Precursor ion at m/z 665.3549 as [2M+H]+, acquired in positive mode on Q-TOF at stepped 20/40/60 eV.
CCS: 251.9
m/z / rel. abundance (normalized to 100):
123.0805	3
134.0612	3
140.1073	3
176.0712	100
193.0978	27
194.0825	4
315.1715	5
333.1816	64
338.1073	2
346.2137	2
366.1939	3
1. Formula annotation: C18H24N2O4
2. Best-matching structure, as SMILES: CC(=O)Nc1cccc(C(=O)NC2(CC(=O)O)CCCCC2)c1C
